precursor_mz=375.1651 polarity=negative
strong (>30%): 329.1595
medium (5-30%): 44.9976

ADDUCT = [M+HCOO]-
FORMULA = C15H21F3N4O
SMILES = Cc1nc(NC2CCN(C3CCOCC3)C2)cc(C(F)(F)F)n1
NAME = 2-methyl-N-[1-(oxan-4-yl)pyrrolidin-3-yl]-6-(trifluoromethyl)pyrimidin-4-amine
INSTRUMENT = Orbitrap ID-X
COLLISION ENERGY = NCE 20
